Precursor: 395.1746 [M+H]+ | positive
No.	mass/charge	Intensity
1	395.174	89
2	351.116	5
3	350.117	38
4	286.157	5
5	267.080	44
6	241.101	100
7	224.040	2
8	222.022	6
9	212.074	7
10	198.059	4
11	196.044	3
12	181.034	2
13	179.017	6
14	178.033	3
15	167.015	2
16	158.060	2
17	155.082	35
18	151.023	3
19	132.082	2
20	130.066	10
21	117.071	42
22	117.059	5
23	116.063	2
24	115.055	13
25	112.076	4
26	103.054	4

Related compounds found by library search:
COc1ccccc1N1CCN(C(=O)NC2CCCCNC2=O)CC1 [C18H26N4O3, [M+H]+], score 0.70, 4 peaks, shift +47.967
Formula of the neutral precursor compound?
C18H26N4O4S
Q: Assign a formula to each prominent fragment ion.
350.117 C16H20N3O4S+, 267.080 C12H15N2O3S+, 241.101 C11H17N2O2S+, 155.082 C7H11N2O2+, 117.071 C9H9+
Can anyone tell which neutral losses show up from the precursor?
C2H7N (dimethylamine or ethylamine) to 350.117
Which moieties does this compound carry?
lactam; sulfonamide; urea; benzene ring
Proposed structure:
C1CN(C(=O)NCC2(C)CCC(=O)N2)Cc2cccc(S(=O)(=O)N(C)C)c21
Which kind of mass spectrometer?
Bruker timsTOF Pro 2
Which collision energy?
stepped 20/40/60 eV
Collision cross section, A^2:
181.4
